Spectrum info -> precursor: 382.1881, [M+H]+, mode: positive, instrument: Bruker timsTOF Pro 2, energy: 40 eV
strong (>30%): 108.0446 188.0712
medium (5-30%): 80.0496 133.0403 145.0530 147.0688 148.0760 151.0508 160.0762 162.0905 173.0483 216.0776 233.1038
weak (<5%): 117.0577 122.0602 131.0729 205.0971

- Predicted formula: C20H23N5O3
- Predicted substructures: amide; methoxy; benzene ring; pyridine
- Candidate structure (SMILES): CCCOc1ccc(CNC(=O)c2nnn(-c3ccc(OC)cc3)c2C)cn1
